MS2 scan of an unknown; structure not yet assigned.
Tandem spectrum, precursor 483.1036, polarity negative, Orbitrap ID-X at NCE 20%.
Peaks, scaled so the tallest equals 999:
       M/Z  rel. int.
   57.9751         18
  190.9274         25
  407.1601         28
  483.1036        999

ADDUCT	[M-H]-
FORMULA	C24H24N2O5S2
GROUPS	carboxylic acid, amide, lactam, phenol, thioether, benzene ring
SMILES	Cc1ccc(C=C2SC(=S)N(CCCCCC(=O)Nc3ccc(C(=O)O)c(O)c3)C2=O)cc1
